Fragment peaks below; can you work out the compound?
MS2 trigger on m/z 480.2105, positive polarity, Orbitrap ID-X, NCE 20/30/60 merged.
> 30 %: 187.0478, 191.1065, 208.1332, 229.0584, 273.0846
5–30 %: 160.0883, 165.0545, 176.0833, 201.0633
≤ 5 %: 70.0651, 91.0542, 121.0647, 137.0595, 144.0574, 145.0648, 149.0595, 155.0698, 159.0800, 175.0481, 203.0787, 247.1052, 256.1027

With [M+H]+ as the ion type, we get M = 480.2105 - 1.0073 = 479.2032.
Mass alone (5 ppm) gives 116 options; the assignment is C24H28F3N3O4, error +0.1 ppm, RDBE 11.
Can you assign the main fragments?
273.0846 C12H12F3N2O2+, loss of C12H17NO2
229.0584 C10H8F3N2O+, loss of C14H21NO3
208.1332 C12H18NO2+, loss of C12H11F3N2O2
201.0633 C9H8F3N2+, loss of C15H21NO4
191.1065 C12H15O2+, loss of C12H14F3N3O2
187.0478 C8H6F3N2+, loss of C16H23NO4
159.0800 C11H11O+, loss of C13H18F3N3O3
149.0595 C9H9O2+, loss of C15H20F3N3O2
121.0647 C8H9O+, loss of C16H20F3N3O3
The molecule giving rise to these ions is COc1ccc(C2CCCN2C(=O)Nc2cc(C(F)(F)F)ccc2N2CCOCC2)cc1OC (C24H28F3N3O4).
